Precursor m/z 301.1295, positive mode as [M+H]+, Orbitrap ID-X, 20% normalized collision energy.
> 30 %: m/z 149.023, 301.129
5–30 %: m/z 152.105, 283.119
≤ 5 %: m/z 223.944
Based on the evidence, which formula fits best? C15H16N4O3
Putative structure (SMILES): CN(C)c1nccc(CNC(=O)c2ccc3c(c2)OCO3)n1
